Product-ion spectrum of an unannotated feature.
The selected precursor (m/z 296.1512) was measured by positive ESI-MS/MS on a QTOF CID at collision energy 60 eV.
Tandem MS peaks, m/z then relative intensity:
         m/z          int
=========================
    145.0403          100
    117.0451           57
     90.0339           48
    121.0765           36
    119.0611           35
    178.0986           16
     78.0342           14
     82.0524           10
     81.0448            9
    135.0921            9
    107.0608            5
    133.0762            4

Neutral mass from [M+H]+: 296.1512 - 1.0073 = 295.1439 Da.
The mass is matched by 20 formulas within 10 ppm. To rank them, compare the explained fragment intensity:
C13H18FN5O2 -1.8 ppm, 100%
C16H17N5O +2.1 ppm, 100%
C14H22N3O2P -3.5 ppm, 100%
C13H21N5OS -9.3 ppm, 100%
C15H22ClN3O -4.1 ppm, 71%
Fragment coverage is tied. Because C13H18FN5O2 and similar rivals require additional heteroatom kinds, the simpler C16H17N5O is chosen (+2.1 ppm; RDBE 11).
Fragment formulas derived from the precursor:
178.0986 C9H12N3O+, loss of C7H6N2
145.0403 C8H5N2O+, loss of C8H13N3
121.0765 C7H9N2+, loss of C9H9N3O
119.0611 C7H7N2+, loss of C9H11N3O
117.0451 C7H5N2+, loss of C9H13N3O
90.0339 C6H4N+, loss of C10H14N4O
78.0342 C5H4N+, loss of C11H14N4O
Likely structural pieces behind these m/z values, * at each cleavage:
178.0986 *C(=O)NCC1CCc2nccn2C1
145.0403 *C(=O)c1cnc2ccccn12
121.0765 *C1CCc2nccn2C1
117.0451 *c1cnc2ccccn12
Formula C16H17N5O - structure O=C(NCC1CCc2nccn2C1)c1cnc2ccccn12.
